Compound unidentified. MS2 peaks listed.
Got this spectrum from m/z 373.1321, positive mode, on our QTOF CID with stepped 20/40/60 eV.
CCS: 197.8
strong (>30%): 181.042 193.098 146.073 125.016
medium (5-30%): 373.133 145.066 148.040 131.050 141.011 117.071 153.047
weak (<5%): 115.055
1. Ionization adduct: [M+H]+
2. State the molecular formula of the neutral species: C20H21ClN2O3
3. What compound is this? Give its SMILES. CN(C)C(=O)c1cccc(C(=O)NC2CCCOc3cc(Cl)ccc32)c1
